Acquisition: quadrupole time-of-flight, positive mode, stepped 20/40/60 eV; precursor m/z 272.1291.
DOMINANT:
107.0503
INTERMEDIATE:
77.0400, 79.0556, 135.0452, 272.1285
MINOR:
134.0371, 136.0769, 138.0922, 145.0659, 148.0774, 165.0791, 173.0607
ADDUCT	[M+H]+
FORMULA	C16H17NO3
NAME	2-(furan-2-yl)-N-[(3-hydroxyphenyl)methyl]-N-methylcyclopropane-1-carboxamide
SMILES	c1(CN(C)C(=O)C2CC2c2ccco2)cccc(O)c1
